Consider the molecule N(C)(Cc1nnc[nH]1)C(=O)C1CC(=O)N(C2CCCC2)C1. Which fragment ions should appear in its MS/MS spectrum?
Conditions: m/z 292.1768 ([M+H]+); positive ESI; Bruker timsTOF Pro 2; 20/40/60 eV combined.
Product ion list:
70.0400 : 17
82.0400 : 14
98.0967 : 73
113.0824 : 33
114.0552 : 15
195.0882 : 100
224.1147 : 26
292.1767 : 36
CCS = 168.0
